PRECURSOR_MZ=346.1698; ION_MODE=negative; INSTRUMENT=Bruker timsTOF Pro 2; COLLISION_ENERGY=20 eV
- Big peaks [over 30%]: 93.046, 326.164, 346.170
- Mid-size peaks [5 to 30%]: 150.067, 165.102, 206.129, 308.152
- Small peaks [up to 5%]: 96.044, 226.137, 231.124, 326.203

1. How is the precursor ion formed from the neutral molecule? [M-H]-
2. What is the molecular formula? C17H22FN5O2
3. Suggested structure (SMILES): Cc1cc(CN2CC(F)CC2CN(C)C(=O)Nc2cccnc2)on1
